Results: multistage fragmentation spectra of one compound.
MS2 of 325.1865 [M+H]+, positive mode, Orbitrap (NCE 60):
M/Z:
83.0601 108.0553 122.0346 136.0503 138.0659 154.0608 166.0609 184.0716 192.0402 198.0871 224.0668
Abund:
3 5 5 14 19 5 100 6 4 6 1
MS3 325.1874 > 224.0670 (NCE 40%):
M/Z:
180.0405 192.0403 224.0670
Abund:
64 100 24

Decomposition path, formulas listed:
C15H25N4O4+ -(C6H15N)-> C9H10N3O4+
Provide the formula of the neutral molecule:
C15H24N4O4
Candidate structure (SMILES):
COC(=O)c1c(NC(=O)NCCCC(C)C)nc2n1CCOC2
